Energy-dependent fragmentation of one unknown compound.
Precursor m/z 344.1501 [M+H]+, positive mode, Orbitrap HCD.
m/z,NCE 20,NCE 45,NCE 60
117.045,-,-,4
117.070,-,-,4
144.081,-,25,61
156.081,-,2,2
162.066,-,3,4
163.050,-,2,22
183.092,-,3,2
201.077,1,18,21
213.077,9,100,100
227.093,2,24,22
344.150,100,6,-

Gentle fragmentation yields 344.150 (C20H18N5O+) as the main ion, while stronger fragmentation makes 213.077 (C11H9N4O+) the main ion.
1. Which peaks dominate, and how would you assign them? 227.093 C12H11N4O+, 213.077 C11H9N4O+, 201.077 C10H9N4O+, 144.081 C10H10N+
2. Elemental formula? C20H17N5O
3. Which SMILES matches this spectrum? c1coc(-c2ccnc3nc(CCCc4c[nH]c5ccccc45)nn23)c1
